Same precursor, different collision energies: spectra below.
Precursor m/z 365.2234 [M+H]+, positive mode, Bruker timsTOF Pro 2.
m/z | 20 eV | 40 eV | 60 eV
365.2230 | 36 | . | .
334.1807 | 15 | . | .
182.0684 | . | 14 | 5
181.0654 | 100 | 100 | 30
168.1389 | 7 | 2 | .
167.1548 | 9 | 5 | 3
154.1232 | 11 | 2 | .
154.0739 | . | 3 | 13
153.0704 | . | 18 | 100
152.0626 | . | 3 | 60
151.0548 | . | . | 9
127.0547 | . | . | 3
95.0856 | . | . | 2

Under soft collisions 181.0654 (C13H9O+) leads; under hard collisions 153.0704 (C12H9+) leads.
Best-fit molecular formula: C23H28N2O2
Enter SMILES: CNC(=O)CC1(CNC(=O)c2ccccc2-c2ccccc2)CCCCC1
